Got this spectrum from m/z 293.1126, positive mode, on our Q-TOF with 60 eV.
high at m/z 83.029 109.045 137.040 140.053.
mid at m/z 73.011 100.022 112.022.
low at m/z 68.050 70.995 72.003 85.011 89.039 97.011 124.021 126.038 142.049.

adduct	[M+H]+
formula	C15H17FN2OS
smiles	Cc1ccc(F)c(C(=O)NCC(C)c2nc(C)cs2)c1
